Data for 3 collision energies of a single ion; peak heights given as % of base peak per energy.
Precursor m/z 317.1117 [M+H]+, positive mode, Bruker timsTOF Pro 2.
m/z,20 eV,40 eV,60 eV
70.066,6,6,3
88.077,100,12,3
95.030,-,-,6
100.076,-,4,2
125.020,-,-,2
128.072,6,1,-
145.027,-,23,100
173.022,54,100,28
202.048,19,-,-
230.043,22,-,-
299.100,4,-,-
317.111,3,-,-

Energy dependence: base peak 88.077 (C4H10NO+) at low CE -> 145.027 (C7H4F3+) at high CE.
formula: C14H15F3N2O3
smiles: CC1(O)CN(C(=O)CNC(=O)c2ccccc2C(F)(F)F)C1
name: N-[2-(3-hydroxy-3-methylazetidin-1-yl)-2-oxoethyl]-2-(trifluoromethyl)benzamide
